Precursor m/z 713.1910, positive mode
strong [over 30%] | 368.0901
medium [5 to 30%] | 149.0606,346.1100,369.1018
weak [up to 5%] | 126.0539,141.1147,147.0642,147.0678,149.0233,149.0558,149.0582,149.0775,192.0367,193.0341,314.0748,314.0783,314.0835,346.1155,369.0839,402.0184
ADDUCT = [2M+Na]+
FORMULA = C18H16FNO5
PRECURSOR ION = C36H32F2N2NaO10+
FRAGMENTS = 368.0901 C18H16FNNaO5+, 314.0783 C18H13NNaO3+, 149.0233 C8H5O3+, 147.0678 C9H9NO+
SMILES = COC(=O)c1cc(NC(=O)Cc2ccc3c(c2)OCCO3)ccc1F
INSTRUMENT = Bruker timsTOF Pro 2
COLLISION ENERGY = 60 eV
CCS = 254.0
